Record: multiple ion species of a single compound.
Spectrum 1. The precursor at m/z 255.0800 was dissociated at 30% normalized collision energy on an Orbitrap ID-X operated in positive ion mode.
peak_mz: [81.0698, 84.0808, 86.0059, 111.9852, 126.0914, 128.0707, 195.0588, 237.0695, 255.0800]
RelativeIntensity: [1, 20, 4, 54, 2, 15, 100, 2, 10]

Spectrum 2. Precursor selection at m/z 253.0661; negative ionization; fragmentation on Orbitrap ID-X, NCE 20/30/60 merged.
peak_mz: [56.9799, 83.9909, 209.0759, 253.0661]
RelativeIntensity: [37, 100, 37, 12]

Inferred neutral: 254.0727 from 255.0800 as [M+H]+, 254.0734 from 253.0661 as [M-H]-
{"formula": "C11H14N2O3S", "fragments": "from the [M-H]- precursor, 209.0759 C10H13N2OS-; 83.9909 C3H2NS-", "smiles": "O=C(O)CC1CCCCN1C(=O)c1cncs1"}
